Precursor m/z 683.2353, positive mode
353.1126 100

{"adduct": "[2M+Na]+", "neutral_mass": "330.1229", "formula": "C18H14N6O", "fragments": "353.1126 C18H14N6NaO+", "instrument": "Bruker timsTOF Pro 2", "collision_energy": "20 eV", "ccs": "237.3"}
